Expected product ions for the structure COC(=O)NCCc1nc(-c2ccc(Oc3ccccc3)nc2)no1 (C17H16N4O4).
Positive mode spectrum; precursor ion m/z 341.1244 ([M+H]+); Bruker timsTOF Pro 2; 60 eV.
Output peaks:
70.0287 8
77.0386 52
91.0290 10
115.0547 12
118.0404 12
119.0242 10
137.0347 17
140.0502 14
143.0730 11
167.0609 9
168.0683 15
169.0757 11
197.0719 100
212.0816 22
213.0665 87
233.0671 9
